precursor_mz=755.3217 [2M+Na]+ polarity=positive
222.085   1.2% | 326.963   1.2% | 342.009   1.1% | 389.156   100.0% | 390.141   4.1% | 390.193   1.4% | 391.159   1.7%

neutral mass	366.1667
formula	C18H21F3N4O
precursor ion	C36H42F6N8NaO2+
fragments	389.156 C18H21F3N4NaO+
smiles	Cn1cc(Nc2cccc(NC(=O)C3CCCCC3C(F)(F)F)c2)cn1
name	rac-(1R,2R)-N-{3-[(1-methyl-1H-pyrazol-4-yl)amino]phenyl}-2-(trifluoromethyl)cyclohexane-1-carboxamide
instrument	Bruker timsTOF Pro 2
collision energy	60 eV
ccs	249.9
